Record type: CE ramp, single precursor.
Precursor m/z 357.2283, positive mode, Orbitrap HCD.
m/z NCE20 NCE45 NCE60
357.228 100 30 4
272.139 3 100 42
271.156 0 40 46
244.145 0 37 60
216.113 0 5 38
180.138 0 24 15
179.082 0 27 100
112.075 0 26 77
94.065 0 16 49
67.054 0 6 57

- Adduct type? [M+H]+
- Formula: C20H28N4O2
- Structure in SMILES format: Cc1nc(N2CCCC(C(=O)NC3CCCC3)C2)c2c(C)c(C)oc2n1
- Molecule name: N-CYCLOPENTYL-1-{2,5,6-TRIMETHYLFURO[2,3-D]PYRIMIDIN-4-YL}PIPERIDINE-3-CARBOXAMIDE
